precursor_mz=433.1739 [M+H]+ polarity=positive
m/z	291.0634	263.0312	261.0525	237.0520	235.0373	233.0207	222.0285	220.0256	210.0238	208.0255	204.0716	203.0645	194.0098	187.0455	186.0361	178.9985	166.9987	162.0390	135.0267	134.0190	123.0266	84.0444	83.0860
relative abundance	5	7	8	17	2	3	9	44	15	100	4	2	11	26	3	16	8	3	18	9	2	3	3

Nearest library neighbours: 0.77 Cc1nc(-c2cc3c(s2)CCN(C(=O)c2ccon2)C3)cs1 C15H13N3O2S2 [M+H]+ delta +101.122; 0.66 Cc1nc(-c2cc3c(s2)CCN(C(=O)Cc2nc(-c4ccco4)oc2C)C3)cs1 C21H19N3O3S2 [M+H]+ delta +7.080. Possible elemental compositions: C21H28N4O2S2 (+2.9 ppm), C19H30FN2O4PS (+4.2 ppm), C15H28ClF3N6OS (-4.6 ppm), C16H29ClN8S2 (+4.9 ppm); 189 CHNOPSFCl formulas within 10 ppm. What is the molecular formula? C21H28N4O2S2. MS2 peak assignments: 291.0634 C14H15N2OS2+, 263.0312 C12H11N2OS2+, 261.0525 C13H13N2S2+, 237.0520 C11H13N2S2+, 220.0256 C11H10NS2+, 208.0255 C10H10NS2+, 194.0098 C9H8NS2+, 178.9985 C9H7S2+. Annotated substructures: amide, urea, thiophene, thiazole. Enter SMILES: Cc1nc(-c2cc3c(s2)CCN(C(=O)CCNC(=O)NC2CCCCC2)C3)cs1. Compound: 1-cyclohexyl-3-{3-[2-(2-methyl-1,3-thiazol-4-yl)-4H,5H,6H,7H-thieno[3,2-c]pyridin-5-yl]-3-oxopropyl}urea. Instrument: Bruker timsTOF Pro 2. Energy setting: 60 eV. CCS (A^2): 211.1.
